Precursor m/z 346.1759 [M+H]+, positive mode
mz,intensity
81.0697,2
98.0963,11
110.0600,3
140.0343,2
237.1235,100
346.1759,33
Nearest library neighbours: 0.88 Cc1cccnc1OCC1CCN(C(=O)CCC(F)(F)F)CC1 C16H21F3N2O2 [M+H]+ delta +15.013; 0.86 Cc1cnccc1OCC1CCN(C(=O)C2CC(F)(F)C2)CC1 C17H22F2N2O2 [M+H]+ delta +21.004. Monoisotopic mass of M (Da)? 345.1689. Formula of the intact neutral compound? C18H23N3O4. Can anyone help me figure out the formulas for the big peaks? 237.1235 C12H17N2O3+, 110.0600 C6H8NO+, 98.0963 C6H12N+. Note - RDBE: 9. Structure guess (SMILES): Cc1cc(OCC2CCCN(C(=O)CN3C(=O)CCC3=O)C2)ccn1. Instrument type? Orbitrap ID-X. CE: NCE 20%.
